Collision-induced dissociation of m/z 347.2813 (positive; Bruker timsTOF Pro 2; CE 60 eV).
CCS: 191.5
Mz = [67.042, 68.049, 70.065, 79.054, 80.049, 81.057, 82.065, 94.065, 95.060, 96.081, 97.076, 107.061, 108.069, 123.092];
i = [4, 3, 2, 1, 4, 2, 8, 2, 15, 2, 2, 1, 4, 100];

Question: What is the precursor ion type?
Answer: [M+H]+
Question: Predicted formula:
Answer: C20H34N4O
Question: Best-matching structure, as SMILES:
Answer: CCc1nn(C)cc1CN1CCC(NC(=O)CC2CCCCC2)CC1
Question: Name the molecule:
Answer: 2-cyclohexyl-N-{1-[(3-ethyl-1-methyl-1H-pyrazol-4-yl)methyl]piperidin-4-yl}acetamide
